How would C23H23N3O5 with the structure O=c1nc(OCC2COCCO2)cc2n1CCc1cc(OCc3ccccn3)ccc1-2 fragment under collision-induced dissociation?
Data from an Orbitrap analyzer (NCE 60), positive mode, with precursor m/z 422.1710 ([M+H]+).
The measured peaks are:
S >30%	45.0335 57.0334 93.0572 202.0737 230.0689
M 5-30%	75.0439 101.0596 110.0599 201.0660 279.1134 322.1187
W <5%	59.0490
